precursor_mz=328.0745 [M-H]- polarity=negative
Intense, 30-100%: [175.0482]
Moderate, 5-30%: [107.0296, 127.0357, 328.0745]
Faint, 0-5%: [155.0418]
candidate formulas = C9H18ClFN5O3P (-0.6 ppm), C9H9F6N7 (-1.8 ppm), C14H14F3N3OS (+2.5 ppm), C12H19F3NO2PS (-2.6 ppm), C10H13FN7O3P (+4.9 ppm); 36 CHNOPSFCl formulas within 5 ppm
formula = C14H14F3N3OS
fragments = 175.0482 C7H6F3N2-
smiles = O=C(NCCn1nc(C(F)(F)F)cc1C1CC1)c1ccsc1
instrument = Orbitrap ID-X
collision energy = stepped or merged NCE 20/30/60
